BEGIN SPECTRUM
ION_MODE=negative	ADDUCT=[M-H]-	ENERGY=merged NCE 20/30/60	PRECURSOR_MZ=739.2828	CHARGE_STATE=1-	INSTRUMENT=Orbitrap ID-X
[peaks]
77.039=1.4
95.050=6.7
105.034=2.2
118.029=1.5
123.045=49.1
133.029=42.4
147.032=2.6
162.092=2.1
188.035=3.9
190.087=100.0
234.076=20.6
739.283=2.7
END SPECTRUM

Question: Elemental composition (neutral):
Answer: C37H48N4O8S2
Question: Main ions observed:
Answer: 190.087 C11H12NO2-, 133.029 C8H5O2-, 95.050 C6H7O-
Question: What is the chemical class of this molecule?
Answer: Amino acids, peptides, and analogues
Question: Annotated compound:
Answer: Odevixibat
Question: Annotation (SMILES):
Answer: CCCCC1(CCCC)CN(c2ccccc2)c2cc(SC)c(OCC(=O)NC(C(=O)NC(CC)C(=O)O)c3ccc(O)cc3)cc2S(=O)(=O)N1
